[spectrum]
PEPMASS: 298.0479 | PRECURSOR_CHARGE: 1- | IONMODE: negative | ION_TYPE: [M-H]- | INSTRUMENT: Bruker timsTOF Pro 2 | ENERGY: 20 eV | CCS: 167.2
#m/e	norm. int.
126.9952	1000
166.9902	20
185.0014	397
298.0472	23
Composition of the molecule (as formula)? C13H14ClNO5
Which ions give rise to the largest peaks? 126.9952 C6H4ClO-
Tentative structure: O=C(O)C1COCCN1C(=O)COc1ccccc1Cl
